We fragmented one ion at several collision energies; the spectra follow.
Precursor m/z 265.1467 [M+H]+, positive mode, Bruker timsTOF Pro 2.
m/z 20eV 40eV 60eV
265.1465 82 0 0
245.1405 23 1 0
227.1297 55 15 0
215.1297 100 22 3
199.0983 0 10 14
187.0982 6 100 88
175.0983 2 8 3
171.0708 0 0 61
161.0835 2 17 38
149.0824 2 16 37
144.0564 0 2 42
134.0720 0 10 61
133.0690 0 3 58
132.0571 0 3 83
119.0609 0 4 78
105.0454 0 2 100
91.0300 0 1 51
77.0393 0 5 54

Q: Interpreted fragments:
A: 245.1405 C13H17N4O+; 227.1297 C13H15N4+; 199.0983 C11H11N4+; 187.0982 C10H11N4+; 149.0824 C7H9N4+; 119.0609 C7H7N2+; 77.0393 C3H6FO+
Q: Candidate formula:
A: C13H17FN4O
Q: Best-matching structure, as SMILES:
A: Cc1nnc(N2CCCC(F)(CO)C2)c(C#N)c1C
